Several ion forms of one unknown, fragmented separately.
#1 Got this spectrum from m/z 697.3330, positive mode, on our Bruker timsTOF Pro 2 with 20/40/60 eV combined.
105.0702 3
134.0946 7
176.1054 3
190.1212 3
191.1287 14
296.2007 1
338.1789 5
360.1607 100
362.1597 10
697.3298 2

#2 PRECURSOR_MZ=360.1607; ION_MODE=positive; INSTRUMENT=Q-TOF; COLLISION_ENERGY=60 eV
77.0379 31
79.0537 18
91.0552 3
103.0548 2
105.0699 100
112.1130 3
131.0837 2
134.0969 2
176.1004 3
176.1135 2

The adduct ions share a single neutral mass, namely 337.1719 from 697.3330 as [2M+Na]+, 337.1715 from 360.1607 as [M+Na]+.
Formula	C18H27NO3S
Fragments	from the [2M+Na]+ precursor, 360.1607 C18H27NNaO3S+, 134.0946 C7H13NNa+, 105.0702 C8H9+
Smiles	Cc1ccccc1CS(=O)(=O)C(C)C(=O)N1CC(C)CC(C)C1
